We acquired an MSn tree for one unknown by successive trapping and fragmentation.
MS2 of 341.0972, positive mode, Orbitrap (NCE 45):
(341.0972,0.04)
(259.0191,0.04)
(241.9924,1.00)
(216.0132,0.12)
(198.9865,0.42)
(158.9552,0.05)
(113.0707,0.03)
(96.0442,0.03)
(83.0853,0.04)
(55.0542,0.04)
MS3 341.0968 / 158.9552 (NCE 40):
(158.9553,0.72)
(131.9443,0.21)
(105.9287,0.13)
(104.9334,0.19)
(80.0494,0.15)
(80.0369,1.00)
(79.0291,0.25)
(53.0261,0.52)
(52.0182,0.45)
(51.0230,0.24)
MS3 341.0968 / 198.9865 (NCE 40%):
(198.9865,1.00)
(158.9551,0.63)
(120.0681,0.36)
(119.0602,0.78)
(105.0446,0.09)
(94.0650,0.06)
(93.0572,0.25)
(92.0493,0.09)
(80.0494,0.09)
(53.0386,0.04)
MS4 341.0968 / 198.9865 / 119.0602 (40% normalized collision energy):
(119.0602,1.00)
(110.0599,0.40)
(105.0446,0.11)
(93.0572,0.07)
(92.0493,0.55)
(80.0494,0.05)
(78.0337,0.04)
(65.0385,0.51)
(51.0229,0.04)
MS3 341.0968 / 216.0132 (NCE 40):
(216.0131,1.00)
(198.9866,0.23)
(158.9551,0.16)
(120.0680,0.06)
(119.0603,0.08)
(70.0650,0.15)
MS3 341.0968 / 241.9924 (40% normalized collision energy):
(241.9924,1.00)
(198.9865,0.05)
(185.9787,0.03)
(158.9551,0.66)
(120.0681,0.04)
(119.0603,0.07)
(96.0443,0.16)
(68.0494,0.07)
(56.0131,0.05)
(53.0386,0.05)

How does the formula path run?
C14H22BrN4O+, minus C10H18N2O gives C4H4BrN2+
C14H22BrN4O+, minus C7H14N2O gives C7H8BrN2+, minus BrH gives C7H7N2+
C14H22BrN4O+, minus C7H11NO gives C7H11BrN3+
C14H22BrN4O+, minus C6H13N gives C8H9BrN3O+
adduct	[M+H]+
formula	C14H21BrN4O
smiles	O=C(NC1CCCCC1)N1CC(Cn2cc(Br)cn2)C1
